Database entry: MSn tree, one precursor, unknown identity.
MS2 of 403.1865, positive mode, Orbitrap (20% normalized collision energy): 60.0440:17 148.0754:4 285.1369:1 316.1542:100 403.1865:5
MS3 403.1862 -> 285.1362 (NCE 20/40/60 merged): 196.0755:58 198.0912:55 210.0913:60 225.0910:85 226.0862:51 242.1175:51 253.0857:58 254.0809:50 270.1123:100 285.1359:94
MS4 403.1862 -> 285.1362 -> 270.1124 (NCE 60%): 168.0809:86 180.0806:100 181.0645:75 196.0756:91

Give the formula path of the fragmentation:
C21H27N2O6+ -(C4H8NO3)-> C17H19NO3+ -(CH3)-> C16H16NO3+
ADDUCT: [M+H]+
FORMULA: C21H26N2O6
CLASS: Phenylpropanoids and polyketides > Stilbenes
SMILES: COc1ccc(C=Cc2cc(OC)c(OC)c(OC)c2)cc1NC(=O)C(N)CO
NAME: Ombrabulin
